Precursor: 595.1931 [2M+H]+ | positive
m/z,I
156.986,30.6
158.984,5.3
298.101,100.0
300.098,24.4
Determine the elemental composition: C15H17ClFNO2. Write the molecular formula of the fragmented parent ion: C30H35Cl2F2N2O4+. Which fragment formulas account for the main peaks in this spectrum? 298.101 C15H18ClFNO2+. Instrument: Bruker timsTOF Pro 2. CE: stepped 20/40/60 eV. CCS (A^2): 241.2.
